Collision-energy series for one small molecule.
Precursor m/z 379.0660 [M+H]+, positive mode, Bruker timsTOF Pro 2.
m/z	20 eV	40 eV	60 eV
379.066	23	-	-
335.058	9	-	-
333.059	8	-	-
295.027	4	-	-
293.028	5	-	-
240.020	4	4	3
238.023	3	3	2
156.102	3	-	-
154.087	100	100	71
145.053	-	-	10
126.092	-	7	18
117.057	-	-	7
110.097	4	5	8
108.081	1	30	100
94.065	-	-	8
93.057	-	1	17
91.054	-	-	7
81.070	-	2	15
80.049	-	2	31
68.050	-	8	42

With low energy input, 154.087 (C8H12NO2+) is the prominent product ion; with high energy input, 108.081 (C7H10N+) is.
{"fragments": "154.087 C8H12NO2+; 126.092 C7H12NO+; 108.081 C7H10N+; 93.057 C6H7N+; 81.070 C6H9+; 80.049 C5H6N+; 68.050 C4H6N+", "formula": "C17H19BrN2O3", "smiles": "O=C(O)C1CCC(C(=O)N2CCc3ccc(Br)cc32)N1C1CC1", "name": "5-(6-bromo-2,3-dihydro-1H-indole-1-carbonyl)-1-cyclopropylpyrrolidine-2-carboxylic acid"}
